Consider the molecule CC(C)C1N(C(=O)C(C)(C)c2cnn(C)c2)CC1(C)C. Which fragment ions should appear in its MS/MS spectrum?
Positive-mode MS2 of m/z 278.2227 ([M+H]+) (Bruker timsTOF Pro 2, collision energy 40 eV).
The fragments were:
123.0922 [100] 95.0606 [9] 83.0606 [8] 109.0764 [3] 180.1140 [2]
Ion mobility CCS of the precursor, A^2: 166.6
